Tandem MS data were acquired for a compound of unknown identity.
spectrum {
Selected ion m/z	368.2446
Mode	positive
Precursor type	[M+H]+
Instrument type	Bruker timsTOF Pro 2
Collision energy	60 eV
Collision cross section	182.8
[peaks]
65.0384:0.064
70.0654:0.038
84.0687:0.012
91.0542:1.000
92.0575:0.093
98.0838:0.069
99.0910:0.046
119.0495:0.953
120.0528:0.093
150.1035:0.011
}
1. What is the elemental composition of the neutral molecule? C21H29N5O
2. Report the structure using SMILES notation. CN1CCN(Cc2cccc(C(=O)N3CCCC(c4ccn[nH]4)C3)c2)CC1
3. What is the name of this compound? 1-methyl-4-({3-[3-(1H-pyrazol-5-yl)piperidine-1-carbonyl]phenyl}methyl)piperazine
